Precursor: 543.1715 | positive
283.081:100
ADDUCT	[2M+Na]+
FORMULA	C12H12N4O3
PRECURSOR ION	C24H24N8NaO6+
FRAGMENTS	283.081 C12H12N4NaO3+
INSTRUMENT	Bruker timsTOF Pro 2
COLLISION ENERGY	20 eV
CCS	220.2
